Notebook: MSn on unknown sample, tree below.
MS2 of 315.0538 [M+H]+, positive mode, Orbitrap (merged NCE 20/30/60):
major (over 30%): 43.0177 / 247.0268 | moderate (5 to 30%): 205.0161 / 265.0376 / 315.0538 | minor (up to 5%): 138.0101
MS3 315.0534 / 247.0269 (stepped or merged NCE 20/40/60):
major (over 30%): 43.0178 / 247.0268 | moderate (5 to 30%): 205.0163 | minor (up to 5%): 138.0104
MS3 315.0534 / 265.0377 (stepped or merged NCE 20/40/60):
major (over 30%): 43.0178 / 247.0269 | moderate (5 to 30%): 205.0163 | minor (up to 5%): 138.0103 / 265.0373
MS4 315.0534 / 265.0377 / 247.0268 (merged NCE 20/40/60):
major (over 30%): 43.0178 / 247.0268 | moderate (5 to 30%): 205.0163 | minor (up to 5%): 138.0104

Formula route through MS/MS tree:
C16H12ClN2O3+, minus C4H4O gives C12H8ClN2O2+
C16H12ClN2O3+, minus C4H2 gives C12H10ClN2O3+, minus H2O gives C12H8ClN2O2+
What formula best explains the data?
C16H11ClN2O3
Proposed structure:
CC(=O)c1nn(-c2ccc(Cl)cc2)cc1C(=O)c1ccco1
